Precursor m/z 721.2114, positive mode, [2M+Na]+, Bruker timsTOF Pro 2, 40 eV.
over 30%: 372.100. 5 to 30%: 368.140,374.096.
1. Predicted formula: C16H19N3O4S
2. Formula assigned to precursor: C32H38N6NaO8S2+
